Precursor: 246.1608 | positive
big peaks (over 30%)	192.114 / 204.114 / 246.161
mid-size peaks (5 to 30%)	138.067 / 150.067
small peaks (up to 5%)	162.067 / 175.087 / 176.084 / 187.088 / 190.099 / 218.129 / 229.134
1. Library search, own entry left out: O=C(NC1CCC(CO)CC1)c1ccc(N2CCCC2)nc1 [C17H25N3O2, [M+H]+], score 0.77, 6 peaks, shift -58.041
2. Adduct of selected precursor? [M+H]+
3. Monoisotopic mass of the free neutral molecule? 245.1528
4. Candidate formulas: C11H20FN3O2 (-1.8 ppm), C14H19N3O (+2.9 ppm), C12H24NO2P (-3.8 ppm), C13H24ClNO (-4.6 ppm); 6 CHNOPSFCl formulas within 10 ppm
5. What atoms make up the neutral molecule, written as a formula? C14H19N3O
6. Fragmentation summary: 204.114 C11H14N3O+; 192.114 C10H14N3O+; 150.067 C7H8N3O+
7. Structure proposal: NC(=O)c1ccnc(N(CC2CC2)CC2CC2)c1
8. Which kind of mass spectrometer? Bruker timsTOF Pro 2
9. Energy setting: 20 eV
10. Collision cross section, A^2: 159.5
